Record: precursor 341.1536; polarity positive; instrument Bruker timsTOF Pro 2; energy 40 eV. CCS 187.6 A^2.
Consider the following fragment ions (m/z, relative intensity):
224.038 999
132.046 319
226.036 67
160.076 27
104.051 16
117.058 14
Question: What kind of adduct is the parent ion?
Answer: [M+H]+
Question: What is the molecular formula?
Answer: C16H24N2O4S
Question: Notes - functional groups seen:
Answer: amide; alcohol; aniline nitrogen; sulfonamide; benzene ring
Question: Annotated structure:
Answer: O=S1(=O)CCCN1c1ccc(C(=O)NC(CO)CC(C)C)cc1
